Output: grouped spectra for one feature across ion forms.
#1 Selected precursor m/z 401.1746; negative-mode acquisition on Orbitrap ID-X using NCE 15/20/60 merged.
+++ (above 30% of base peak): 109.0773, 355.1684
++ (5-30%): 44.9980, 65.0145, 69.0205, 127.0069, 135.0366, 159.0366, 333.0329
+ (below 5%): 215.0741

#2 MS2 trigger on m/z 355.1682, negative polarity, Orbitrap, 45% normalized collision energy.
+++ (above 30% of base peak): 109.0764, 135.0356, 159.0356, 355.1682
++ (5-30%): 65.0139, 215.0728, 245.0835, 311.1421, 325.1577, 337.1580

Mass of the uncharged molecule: 356.1764 from 401.1746 as [M+HCOO]-, 356.1755 from 355.1682 as [M-H]-.
{"formula": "C18H21FN6O", "fragments": "from the [M-H]- precursor, 337.1580 C18H18FN6-, 325.1577 C17H18FN6-, 311.1421 C16H16FN6-, 215.0728 C11H8FN4-", "smiles": "c1(NCCO)nc(NC2CCCC2)nc2c1cnn2-c1ccc(F)cc1"}
